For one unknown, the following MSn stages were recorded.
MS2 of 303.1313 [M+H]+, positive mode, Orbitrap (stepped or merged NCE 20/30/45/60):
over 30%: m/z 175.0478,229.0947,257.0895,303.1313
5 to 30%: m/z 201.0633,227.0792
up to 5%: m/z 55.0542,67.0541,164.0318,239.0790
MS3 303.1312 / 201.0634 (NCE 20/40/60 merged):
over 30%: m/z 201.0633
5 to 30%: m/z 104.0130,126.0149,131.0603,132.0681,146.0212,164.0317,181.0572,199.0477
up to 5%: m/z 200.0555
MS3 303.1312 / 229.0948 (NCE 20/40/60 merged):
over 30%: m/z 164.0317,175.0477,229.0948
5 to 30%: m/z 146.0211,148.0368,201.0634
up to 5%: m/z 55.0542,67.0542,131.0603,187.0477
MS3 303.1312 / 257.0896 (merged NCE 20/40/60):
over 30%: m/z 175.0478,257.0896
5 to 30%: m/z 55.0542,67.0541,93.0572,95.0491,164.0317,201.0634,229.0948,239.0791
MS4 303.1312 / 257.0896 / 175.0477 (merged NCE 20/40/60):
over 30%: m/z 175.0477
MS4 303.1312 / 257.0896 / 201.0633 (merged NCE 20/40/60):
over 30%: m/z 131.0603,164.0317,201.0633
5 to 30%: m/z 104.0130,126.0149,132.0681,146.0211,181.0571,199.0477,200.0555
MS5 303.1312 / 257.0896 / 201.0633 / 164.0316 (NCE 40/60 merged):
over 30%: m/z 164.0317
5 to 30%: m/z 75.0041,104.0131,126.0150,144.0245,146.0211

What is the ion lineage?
C14H18F3N2O2+, minus C5H10O2 gives C9H8F3N2+
C14H18F3N2O2+, minus C3H6O2 gives C11H12F3N2+
C14H18F3N2O2+, minus C2H6O gives C12H12F3N2O+, minus C5H6O gives C7H6F3N2+
C14H18F3N2O2+, minus C2H6O gives C12H12F3N2O+, minus C3H4O gives C9H8F3N2+, minus FH4N gives C9H4F2N+
Composition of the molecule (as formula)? C14H17F3N2O2. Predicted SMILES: CCOC(=O)C1CCN(c2ccc(C(F)(F)F)cn2)CC1.
